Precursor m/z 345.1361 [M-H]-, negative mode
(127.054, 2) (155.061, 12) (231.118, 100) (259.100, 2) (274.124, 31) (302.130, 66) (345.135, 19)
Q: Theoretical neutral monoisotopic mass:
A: 346.1430
Q: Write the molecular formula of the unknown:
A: C20H18N4O2
Q: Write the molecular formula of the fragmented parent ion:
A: C20H17N4O2-
Q: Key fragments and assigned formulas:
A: 302.130 C19H16N3O-, 155.061 C10H7N2-
Q: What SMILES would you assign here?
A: CC(NC(=O)c1cnnc(-c2ccccc2)c1)(C(N)=O)c1ccccc1
Q: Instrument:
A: Bruker timsTOF Pro 2
Q: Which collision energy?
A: 20 eV
Q: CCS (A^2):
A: 200.5
